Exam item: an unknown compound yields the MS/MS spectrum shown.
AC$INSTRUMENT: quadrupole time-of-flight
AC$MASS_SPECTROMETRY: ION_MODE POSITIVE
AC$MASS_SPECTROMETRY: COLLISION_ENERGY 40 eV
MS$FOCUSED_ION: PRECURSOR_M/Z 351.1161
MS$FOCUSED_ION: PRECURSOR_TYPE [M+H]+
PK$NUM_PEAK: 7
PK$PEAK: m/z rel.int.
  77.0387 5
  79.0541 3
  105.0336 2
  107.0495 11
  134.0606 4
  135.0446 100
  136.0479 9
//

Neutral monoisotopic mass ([M+H]+): 351.1161 - 1.0073 = 350.1088 Da
Elemental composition C17H16F2N2O4 (+2.9 ppm, RDBE 10), picked from 105 formulas within 10 ppm.
Can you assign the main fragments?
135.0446 C8H7O2+, loss of C9H10F2N2O2; methylenedioxybenzyl or methoxybenzoyl
134.0606 C8H8NO+, loss of C9H9F2NO3
107.0495 C7H7O+, loss of C10H10F2N2O3; hydroxybenzyl
77.0387 C6H5+, loss of C11H12F2N2O4; phenyl
Spectrum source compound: c1cc2c(cc1CNC(=O)NCc1ccccc1OC(F)F)OCO2, C17H16F2N2O4.
